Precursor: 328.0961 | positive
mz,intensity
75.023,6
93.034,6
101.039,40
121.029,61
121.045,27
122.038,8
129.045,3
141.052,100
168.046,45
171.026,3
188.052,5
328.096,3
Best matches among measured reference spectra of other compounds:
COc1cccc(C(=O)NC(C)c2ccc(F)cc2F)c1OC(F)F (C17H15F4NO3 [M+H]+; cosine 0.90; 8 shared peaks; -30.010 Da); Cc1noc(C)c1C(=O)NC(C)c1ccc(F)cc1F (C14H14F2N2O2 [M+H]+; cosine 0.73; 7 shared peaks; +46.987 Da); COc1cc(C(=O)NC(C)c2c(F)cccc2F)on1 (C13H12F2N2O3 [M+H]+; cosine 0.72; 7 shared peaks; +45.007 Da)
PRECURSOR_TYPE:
[M+H]+
Identify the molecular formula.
C16H13F4NO2
What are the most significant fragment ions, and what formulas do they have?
188.052 C8H8F2NO2+; 168.046 C8H7FNO2+; 122.038 C7H5FN+; 121.029 C7H5O2+; 75.023 C6H3+
Anyone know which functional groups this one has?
amide, benzene ring, aryl fluoride
Structural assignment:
CC(NC(=O)c1ccccc1OC(F)F)c1ccc(F)cc1F
Which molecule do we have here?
2-(difluoromethoxy)-N-[1-(2,4-difluorophenyl)ethyl]benzamide
Instrument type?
Bruker timsTOF Pro 2
Collision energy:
20/40/60 eV combined
Collision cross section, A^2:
167.3
